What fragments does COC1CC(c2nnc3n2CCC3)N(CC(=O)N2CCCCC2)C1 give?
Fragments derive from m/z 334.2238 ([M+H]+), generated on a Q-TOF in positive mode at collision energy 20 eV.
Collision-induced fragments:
#m/z,relative abundance,assignment
110.0719,26,C5H8N3+
193.1345,80,C11H17N2O+
221.1406,84,C11H17N4O+
225.1606,999,C12H21N2O2+
249.1357,72,C12H17N4O2+
334.2247,166,C17H28N5O2+
